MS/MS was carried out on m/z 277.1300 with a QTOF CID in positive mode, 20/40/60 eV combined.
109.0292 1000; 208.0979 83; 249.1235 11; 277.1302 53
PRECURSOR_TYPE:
[M+H]+
If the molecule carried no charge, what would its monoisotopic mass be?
276.1222
Which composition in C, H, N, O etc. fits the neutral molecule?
C13H16N4O3
Rings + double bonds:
8
Top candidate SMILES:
Cc1occc1C(=O)N1CCOC(Cn2ccnn2)C1
